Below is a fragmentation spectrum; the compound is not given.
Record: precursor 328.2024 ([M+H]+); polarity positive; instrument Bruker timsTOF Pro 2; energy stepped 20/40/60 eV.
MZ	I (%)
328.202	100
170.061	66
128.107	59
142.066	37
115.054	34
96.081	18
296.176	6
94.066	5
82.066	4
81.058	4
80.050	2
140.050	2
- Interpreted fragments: 296.176 C18H22N3O+; 170.061 C11H8NO+; 142.066 C10H8N+; 128.107 C7H14NO+; 96.081 C6H10N+
- Provide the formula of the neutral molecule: C19H25N3O2
- Structural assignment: C1C(OC)CC(CN(C)C(=O)c2ccc3nc(C)ccc3c2)N1C
